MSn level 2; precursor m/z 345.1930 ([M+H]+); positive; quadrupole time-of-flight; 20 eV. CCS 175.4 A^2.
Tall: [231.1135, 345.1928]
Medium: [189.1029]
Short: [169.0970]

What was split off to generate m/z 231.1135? C5H10N2O. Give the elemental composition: C18H24N4O3. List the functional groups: amide; lactam; benzene ring; imidazole. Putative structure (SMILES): CCCn1c(=O)n(CCC(=O)N2CCNC(=O)CC2)c2ccccc21.
